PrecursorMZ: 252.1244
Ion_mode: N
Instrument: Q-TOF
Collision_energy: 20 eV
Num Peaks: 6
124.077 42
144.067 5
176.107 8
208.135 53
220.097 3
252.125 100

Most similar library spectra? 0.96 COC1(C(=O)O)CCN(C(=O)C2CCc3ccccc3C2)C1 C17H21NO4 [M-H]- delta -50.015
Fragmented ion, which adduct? [M-H]-
Possible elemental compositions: C13H19NO4 (+1.1 ppm), C11H21F2NOS (+1.9 ppm), C10H20FNO5 (-3.5 ppm), C14H20FNS (+6.4 ppm), C11H24FNS2 (-6.9 ppm); 9 CHNOPSFCl formulas within 10 ppm
Which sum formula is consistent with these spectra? C13H19NO4
Proposed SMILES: COC1(C(=O)O)CCN(C(=O)C2CC3CC3C2)C1
